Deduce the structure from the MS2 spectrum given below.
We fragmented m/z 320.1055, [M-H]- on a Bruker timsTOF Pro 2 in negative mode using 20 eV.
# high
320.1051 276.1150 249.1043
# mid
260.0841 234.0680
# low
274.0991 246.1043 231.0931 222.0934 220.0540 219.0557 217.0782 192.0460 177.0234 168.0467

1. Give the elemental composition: C15H16FN3O4
2. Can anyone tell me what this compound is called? 2-[4-(4-fluoro-3-methoxybenzamido)-1H-pyrazol-1-yl]-2-methylpropanoic acid
3. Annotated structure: COc1cc(C(=O)Nc2cnn(C(C)(C)C(=O)O)c2)ccc1F
